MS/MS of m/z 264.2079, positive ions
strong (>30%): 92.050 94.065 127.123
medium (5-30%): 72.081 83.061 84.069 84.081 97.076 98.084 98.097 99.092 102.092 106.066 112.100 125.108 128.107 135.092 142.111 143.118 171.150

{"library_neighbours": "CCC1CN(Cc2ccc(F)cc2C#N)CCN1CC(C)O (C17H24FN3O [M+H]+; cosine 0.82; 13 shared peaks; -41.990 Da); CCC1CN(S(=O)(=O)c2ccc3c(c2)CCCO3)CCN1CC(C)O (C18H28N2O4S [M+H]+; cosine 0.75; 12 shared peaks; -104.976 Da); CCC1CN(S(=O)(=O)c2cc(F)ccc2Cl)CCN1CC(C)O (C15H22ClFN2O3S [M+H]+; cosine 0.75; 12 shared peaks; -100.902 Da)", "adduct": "[M+H]+", "neutral_mass": "263.1998", "formula": "C15H25N3O", "precursor_ion": "C15H26N3O+", "smiles": "CCC1CN(Cc2cccnc2)CCN1CC(C)O", "instrument": "Bruker timsTOF Pro 2", "collision_energy": "40 eV", "ccs": "165.6"}
